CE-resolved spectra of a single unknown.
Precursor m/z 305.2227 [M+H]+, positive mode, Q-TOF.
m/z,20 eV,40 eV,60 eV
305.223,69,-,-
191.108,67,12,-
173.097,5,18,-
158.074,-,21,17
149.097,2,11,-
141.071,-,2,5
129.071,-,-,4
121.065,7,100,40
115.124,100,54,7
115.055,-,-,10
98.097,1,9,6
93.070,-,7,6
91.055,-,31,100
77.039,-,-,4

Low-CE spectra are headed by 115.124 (C6H15N2+); high-CE spectra are headed by 91.055 (C7H7+).
Formula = C18H28N2O2
Smiles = C(=O)(CC(C)Cc1ccccc1OC)N1CC(C)NC(C)C1
